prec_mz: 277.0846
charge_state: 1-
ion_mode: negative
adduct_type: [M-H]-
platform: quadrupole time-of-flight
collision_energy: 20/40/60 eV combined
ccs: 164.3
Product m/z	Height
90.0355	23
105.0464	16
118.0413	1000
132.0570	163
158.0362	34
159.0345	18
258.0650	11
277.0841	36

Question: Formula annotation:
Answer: C14H10N6O
Question: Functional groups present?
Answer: amide; benzene ring; pyrazole; pyrimidine
Question: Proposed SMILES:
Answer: O=C(Nc1cccc2cn[nH]c12)c1cnn2cccnc12
